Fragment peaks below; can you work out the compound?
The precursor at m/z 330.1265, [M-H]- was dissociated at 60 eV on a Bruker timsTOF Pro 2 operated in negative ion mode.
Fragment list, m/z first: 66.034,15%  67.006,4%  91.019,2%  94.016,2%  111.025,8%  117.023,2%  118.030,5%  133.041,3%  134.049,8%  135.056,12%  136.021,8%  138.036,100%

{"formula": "C17H18FN3O3", "smiles": "CCOc1ccc(CNC(=O)c2cc(=O)[nH]c(C3CC3)n2)cc1F"}
